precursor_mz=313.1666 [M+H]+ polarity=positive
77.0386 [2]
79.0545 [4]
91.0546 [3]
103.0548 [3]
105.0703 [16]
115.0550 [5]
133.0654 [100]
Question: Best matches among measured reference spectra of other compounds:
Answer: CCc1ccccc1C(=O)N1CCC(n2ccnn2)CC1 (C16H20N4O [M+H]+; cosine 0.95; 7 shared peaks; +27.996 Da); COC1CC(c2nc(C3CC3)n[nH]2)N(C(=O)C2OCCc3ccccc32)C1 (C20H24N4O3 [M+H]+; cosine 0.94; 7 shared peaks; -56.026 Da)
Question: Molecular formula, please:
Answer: C17H20N4O2
Question: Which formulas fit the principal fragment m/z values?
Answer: 133.0654 C9H9O+; 115.0550 C9H7+; 105.0703 C8H9+; 91.0546 C7H7+; 79.0545 C6H7+
Question: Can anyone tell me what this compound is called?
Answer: 1-(3,4-dihydro-1H-2-benzopyran-1-carbonyl)-2-(1H-1,2,4-triazol-3-yl)piperidine
Question: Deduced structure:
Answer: O=C(C1OCCc2ccccc21)N1CCCCC1c1nc[nH]n1
Question: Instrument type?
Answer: Bruker timsTOF Pro 2
Question: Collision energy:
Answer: 40 eV
Question: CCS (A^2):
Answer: 169.3
